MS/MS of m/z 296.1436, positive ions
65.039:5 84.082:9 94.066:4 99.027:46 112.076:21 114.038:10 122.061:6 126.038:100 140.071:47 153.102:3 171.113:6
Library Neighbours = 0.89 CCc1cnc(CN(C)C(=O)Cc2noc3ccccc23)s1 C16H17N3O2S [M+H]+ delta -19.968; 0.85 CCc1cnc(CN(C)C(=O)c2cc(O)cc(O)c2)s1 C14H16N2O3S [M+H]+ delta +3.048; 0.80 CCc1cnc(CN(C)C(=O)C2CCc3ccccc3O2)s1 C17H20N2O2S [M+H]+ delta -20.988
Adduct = [M+H]+
Neutral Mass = 295.1354
Candidate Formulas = C14H21N3O2S (+3.0 ppm), C10H21N3O7 (-5.5 ppm), C9H22ClN7S (+5.9 ppm); 22 CHNOPSFCl formulas within 10 ppm
Formula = C14H21N3O2S
Fragments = 140.071 C7H10NO2+; 126.038 C6H8NS+; 112.076 C6H10NO+
Diagnostic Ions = 84.082 = tetrahydropyridinium (piperidine type)
Rdbe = 6
Smiles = CCc1cnc(CN(C)C(=O)C2CCN(C)C(=O)C2)s1
Instrument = Bruker timsTOF Pro 2
Collision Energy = 40 eV
Ccs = 164.3
